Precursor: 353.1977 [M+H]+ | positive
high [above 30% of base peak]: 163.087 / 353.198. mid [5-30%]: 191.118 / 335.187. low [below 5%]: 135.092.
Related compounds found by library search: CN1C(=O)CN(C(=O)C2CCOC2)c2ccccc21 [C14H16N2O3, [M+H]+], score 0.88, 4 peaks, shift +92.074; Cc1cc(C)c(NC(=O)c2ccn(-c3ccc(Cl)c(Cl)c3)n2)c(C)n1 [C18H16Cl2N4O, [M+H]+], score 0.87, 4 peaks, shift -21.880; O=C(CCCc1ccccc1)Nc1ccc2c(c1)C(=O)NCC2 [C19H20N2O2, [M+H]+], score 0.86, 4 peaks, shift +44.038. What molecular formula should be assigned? C20H24N4O2. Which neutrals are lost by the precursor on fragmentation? H2O (water) to 335.187. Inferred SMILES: O=C(Cc1n[nH]c2c1CCCC2)NC1CCN(Cc2ccccc2)C1=O. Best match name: N-(1-benzyl-2-oxopyrrolidin-3-yl)-2-(4,5,6,7-tetrahydro-1H-indazol-3-yl)acetamide. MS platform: Bruker timsTOF Pro 2. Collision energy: 20 eV. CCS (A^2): 190.1.
